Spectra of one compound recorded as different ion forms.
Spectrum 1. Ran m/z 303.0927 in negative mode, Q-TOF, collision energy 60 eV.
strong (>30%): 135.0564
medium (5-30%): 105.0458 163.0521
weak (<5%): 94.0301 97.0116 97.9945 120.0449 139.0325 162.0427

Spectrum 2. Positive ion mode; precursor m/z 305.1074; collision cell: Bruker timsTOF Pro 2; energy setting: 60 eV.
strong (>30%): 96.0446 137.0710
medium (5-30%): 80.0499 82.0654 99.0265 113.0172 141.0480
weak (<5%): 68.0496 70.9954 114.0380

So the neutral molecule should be 304.1000 from 303.0927 as [M-H]-, 304.1001 from 305.1074 as [M+H]+.
Formula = C14H16N4O2S
Fragments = from the [M+H]+ precursor, 141.0480 C6H9N2S+; 137.0710 C7H9N2O+; 113.0172 C4H5N2S+
Smiles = Cc1nc(C)c(CC(=O)Nc2nc(C3CC3)cs2)c(=O)[nH]1
Name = N-(4-cyclopropyl-1,3-thiazol-2-yl)-2-(2,4-dimethyl-6-oxo-1,6-dihydropyrimidin-5-yl)acetamide
